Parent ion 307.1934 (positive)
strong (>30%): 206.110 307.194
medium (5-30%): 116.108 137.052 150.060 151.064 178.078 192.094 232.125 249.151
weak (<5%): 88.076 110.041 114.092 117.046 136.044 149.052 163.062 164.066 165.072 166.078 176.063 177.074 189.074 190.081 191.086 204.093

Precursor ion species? [M+H]+. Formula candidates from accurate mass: C18H27ClN2 (-0.5 ppm), C16H23FN4O (+1.7 ppm), C19H22N4 (+5.5 ppm), C16H26N4S (-5.5 ppm), C11H26N6O2S (+7.6 ppm); 16 CHNOPSFCl formulas within 10 ppm. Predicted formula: C16H23FN4O. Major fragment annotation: 249.151 C13H18FN4+; 232.125 C13H15FN3+; 206.110 C11H13FN3+; 192.094 C10H11FN3+; 178.078 C9H9FN3+; 150.060 C8H7FN2+; 137.052 C7H6FN2+; 116.108 C6H14NO+. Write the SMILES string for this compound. CC(CO)N1CCCN(c2nc3c(F)cccc3n2C)CC1. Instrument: Bruker timsTOF Pro 2. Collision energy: stepped 20/40/60 eV. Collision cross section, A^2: 166.7.
